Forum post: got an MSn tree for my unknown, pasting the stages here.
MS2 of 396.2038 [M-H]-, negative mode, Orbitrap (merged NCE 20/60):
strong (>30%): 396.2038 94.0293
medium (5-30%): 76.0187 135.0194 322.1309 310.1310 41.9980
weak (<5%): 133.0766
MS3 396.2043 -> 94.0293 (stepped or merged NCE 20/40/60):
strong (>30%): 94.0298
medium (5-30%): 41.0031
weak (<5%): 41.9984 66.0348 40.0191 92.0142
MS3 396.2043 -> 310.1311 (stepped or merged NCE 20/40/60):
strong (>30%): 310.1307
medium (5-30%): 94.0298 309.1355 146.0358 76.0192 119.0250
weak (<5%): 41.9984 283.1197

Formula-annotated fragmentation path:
C21H26N5O3- -(C5H10O)-> C16H16N5O2-
Determine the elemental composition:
C21H27N5O3
What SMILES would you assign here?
CC1CN(c2ccc(NC(=O)c3ccc(N4CCOCC4)nc3)cn2)CC(C)O1
